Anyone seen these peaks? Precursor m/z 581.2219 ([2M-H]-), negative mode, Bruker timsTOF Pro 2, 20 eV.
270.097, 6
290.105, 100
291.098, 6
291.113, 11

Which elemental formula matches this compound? C13H14FN5O2.
